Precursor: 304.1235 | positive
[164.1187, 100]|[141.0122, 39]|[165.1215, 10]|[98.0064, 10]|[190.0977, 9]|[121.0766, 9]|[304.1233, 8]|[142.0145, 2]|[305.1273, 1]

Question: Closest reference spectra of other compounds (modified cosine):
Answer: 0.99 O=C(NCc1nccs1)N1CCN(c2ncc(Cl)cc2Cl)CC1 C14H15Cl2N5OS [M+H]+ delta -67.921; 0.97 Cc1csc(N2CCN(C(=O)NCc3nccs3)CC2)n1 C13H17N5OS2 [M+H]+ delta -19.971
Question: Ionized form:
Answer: [M+H]+
Question: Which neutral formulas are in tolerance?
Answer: C14H23ClNO2P (+2.4 ppm), C12H22N3O2PS (-2.7 ppm), C14H17N5OS (+2.8 ppm); 34 CHNOPSFCl formulas within 10 ppm
Question: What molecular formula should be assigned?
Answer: C14H17N5OS
Question: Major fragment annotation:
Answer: 190.0977 C10H12N3O+; 164.1187 C9H14N3+; 141.0122 C5H5N2OS+; 121.0766 C7H9N2+; 98.0064 C4H4NS+
Question: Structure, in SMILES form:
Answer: C1CN(c2ccccn2)CCN1C(=O)NCc1nccs1
Question: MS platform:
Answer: Bruker timsTOF Pro 2
Question: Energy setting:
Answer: 20 eV
